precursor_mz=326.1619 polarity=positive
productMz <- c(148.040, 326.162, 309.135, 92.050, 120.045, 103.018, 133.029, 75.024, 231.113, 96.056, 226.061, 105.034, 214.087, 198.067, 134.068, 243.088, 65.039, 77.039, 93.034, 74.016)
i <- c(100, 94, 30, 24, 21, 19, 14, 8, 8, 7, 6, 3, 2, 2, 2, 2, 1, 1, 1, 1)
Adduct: [M+H]+
Formula: C17H19N5O2
Fragments: 309.135 C17H17N4O2+; 148.040 C8H6NO2+; 120.045 C7H6NO+; 103.018 C7H3O+; 92.050 C6H6N+
Diagnostic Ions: 105.034 = benzoyl
Groups: amide, benzene ring, piperidine
Smiles: NC(=O)c1cccc(C(=O)N2CCC(Nc3cccnn3)CC2)c1
Name: 3-{4-[(pyridazin-3-yl)amino]piperidine-1-carbonyl}benzamide
Instrument: Bruker timsTOF Pro 2
Collision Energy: 20/40/60 eV combined
Ccs: 173.5
